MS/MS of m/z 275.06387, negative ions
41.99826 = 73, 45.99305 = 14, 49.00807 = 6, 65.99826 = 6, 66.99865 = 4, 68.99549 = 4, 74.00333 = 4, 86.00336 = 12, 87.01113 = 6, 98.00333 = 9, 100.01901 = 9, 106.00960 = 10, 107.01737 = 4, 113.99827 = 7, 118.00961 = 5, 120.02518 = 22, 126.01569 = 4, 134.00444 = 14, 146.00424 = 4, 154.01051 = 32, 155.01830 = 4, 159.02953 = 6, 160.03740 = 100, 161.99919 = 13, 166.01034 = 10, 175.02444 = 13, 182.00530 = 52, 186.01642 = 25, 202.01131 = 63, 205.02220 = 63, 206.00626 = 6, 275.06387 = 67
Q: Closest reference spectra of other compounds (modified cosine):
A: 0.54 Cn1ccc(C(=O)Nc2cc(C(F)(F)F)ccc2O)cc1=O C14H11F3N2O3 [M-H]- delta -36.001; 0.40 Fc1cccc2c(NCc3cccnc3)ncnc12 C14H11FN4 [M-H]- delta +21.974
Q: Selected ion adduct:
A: [M-H]-
Q: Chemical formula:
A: C11H11F3N2O3
Q: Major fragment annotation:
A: 160.03740 C7H5F3N-; 154.01051 C7H2F2NO-; 41.99826 CNO-
Q: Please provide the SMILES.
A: CC(C)C(=O)Nc1ccc([N+](=O)[O-])c(C(F)(F)F)c1
Q: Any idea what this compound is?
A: flutamide
Q: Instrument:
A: Orbitrap ID-X, MSn scans merged into one pseudo-MS2
Q: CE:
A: NCE 20/40/45/60 merged
